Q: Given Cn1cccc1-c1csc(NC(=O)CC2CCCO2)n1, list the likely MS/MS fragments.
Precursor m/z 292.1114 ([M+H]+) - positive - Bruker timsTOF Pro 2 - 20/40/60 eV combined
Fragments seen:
71.0492 97 (C4H7O+) / 94.0653 182 (C6H8N+) / 97.0107 45 / 105.0573 44 / 126.0375 35 / 136.0219 29 / 138.0377 181 / 153.0487 101 (C7H9N2S+) / 180.0598 1000 (C8H10N3S+) / 182.0564 57 / 206.0390 356 (C9H8N3OS+) / 292.1121 526 (C14H18N3O2S+)
